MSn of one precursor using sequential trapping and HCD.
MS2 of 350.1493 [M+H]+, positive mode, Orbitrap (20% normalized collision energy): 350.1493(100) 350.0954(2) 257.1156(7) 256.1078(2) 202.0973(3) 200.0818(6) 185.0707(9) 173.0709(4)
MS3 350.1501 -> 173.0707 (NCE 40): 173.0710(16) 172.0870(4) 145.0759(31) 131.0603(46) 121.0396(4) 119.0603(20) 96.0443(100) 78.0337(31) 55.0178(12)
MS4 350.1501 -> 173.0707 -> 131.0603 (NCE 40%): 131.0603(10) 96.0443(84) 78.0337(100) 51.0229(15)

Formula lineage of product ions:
C20H20N3O3+ -(C10H11NO2)-> C10H9N2O+ -(C2H2O)-> C8H7N2+
Formula: C20H19N3O3
Smiles: c1ccccc1OC(C)C(=O)N1CCc2nc3ccccn3c(=O)c2C1
